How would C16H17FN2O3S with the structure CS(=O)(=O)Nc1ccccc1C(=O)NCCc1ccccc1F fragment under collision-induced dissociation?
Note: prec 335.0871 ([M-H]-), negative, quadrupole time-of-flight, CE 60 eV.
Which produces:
WEAK (0-5%):
63.9626 [O2S-]	78.9853 [CH3O2S-]	135.0567 [C7H7N2O-]
MEDIUM (5-30%):
91.0424 [C6H5N-]	92.0511 [C6H6N-]	145.0411 [C8H5N2O-]
STRONG (30-100%):
109.0461 [C7H6F-]	117.0461 [C7H5N2-]
Ion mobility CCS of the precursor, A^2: 174.1
